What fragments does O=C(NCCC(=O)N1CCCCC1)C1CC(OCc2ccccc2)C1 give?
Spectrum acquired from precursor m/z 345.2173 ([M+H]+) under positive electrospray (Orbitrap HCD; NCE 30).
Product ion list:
86.096[68]; 91.054[100]; 120.081[7]; 140.107[30]; 152.071[4]; 157.133[9]; 162.091[5]; 183.113[2]
237.160[7]; 260.128[27]
